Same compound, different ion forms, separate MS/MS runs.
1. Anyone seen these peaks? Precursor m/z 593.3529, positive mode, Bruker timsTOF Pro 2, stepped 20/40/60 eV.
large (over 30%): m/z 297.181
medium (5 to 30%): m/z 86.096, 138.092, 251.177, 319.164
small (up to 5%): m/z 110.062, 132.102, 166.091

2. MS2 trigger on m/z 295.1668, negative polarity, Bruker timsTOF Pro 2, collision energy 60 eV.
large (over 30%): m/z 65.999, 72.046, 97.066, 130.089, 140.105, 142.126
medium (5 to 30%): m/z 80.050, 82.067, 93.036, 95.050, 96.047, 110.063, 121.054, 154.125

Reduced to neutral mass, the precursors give 296.1728 from 593.3529 as [2M+H]+; 296.1741 from 295.1668 as [M-H]-.
- Give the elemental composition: C15H24N2O4
- Write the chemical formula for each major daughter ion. from the [M-H]- precursor, 142.126 C8H16NO-; 130.089 C6H12NO2-; 121.054 C7H7NO-; 97.066 C6H9O-; 72.046 C3H6NO-
- Deduced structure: c1(C)onc(C)c1CC(C)C(=O)NC(C(=O)O)C(C)CC
- Can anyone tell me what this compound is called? (2S,3S)-2-{2-[(3,5-dimethyl-1,2-oxazol-4-yl)methyl]propanamido}-3-methylpentanoic acid
